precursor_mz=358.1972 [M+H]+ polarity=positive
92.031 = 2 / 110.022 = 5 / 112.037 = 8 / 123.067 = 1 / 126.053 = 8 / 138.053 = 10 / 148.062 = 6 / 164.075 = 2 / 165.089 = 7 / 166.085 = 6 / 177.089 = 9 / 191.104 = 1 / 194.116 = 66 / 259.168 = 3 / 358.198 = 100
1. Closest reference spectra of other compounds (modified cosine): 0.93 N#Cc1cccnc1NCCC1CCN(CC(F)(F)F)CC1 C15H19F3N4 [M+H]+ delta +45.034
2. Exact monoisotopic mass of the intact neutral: 357.1889
3. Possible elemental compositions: C25H24FN (+1.8 ppm), C15H22F3N7 (+2.9 ppm), C18H29FNO3P (+8.4 ppm), C12H31N5O3S2 (+8.7 ppm); 42 CHNOPSFCl formulas within 10 ppm
4. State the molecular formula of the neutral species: C15H22F3N7
5. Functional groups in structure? tertiary amine, piperidine, pyrazole, pyrimidine, trifluoromethyl
6. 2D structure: Cn1ncc2c(N)nc(NCCC3CCN(CC(F)(F)F)CC3)nc21
7. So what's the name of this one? 1-methyl-N6-{2-[1-(2,2,2-trifluoroethyl)piperidin-4-yl]ethyl}-1H-pyrazolo[3,4-d]pyrimidine-4,6-diamine
8. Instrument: Bruker timsTOF Pro 2
9. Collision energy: stepped 20/40/60 eV
10. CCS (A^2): 181.7
